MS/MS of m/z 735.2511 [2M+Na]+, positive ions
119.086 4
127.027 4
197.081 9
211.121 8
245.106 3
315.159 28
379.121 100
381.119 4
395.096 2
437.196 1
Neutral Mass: 356.1307
Formula: C18H20N4O2S
Smiles: CCn1c(-c2ccccn2)nnc1S(=O)(=O)Cc1ccc(C)c(C)c1
Instrument: Bruker timsTOF Pro 2
Collision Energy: 40 eV
Ccs: 263.4
